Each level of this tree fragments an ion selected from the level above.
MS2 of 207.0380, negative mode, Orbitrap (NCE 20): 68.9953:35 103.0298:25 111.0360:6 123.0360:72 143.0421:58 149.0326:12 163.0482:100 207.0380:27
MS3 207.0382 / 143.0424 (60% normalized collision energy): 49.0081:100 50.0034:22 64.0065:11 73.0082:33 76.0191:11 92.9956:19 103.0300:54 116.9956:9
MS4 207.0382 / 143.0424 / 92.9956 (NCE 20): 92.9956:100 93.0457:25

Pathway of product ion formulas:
C7H6F3N2O2-, minus CHFO2 gives C6H5F2N2-
{"adduct": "[M-H]-", "formula": "C7H7F3N2O2", "smiles": "Cc1cn(CC(=O)O)nc1C(F)(F)F"}
